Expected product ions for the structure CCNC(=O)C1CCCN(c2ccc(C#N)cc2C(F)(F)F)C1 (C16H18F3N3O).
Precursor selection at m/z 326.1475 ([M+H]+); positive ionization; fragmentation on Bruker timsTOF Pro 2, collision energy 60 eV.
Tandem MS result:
143.061;0.20 "C9H7N2+" / 152.031;0.53 / 155.061;0.14 / 159.037;0.16 / 170.022;1.00 "C8H3F3N+"
177.026;0.26 "C9H3F2N2+" / 179.043;0.32 / 185.052;0.20 / 193.076;0.19 "C13H9N2+" / 197.033;0.89 "C9H4F3N2+"
205.057;0.31 "C11H7F2N2+" / 213.064;0.27 "C10H8F3N2+"
CCS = 171.0
